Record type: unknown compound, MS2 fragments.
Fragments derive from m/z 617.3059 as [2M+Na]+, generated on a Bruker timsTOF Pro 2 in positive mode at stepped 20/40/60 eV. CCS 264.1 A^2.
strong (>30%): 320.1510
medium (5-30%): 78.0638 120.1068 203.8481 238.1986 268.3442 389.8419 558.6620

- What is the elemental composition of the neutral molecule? C16H19N5O
- What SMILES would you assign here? Cc1noc2ncnc(N(C)Cc3cccc(N(C)C)c3)c12
- What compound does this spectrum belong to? N-{[3-(dimethylamino)phenyl]methyl}-N,3-dimethyl-[1,2]oxazolo[5,4-d]pyrimidin-4-amine
